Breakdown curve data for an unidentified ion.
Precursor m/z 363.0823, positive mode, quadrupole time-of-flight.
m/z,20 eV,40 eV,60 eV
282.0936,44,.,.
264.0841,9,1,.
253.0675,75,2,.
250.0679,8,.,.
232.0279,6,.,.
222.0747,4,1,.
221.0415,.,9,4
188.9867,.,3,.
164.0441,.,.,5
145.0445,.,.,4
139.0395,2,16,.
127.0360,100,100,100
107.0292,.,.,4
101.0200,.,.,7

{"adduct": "[M+NH4]+", "fragments": "127.0360 C7H5F2+", "formula": "C14H13F2NO5S", "name": "methyl 5-{[(3,4-difluorophenyl)methyl](methyl)sulfamoyl}furan-2-carboxylate", "smiles": "COC(=O)c1ccc(S(=O)(=O)N(C)Cc2ccc(F)c(F)c2)o1"}
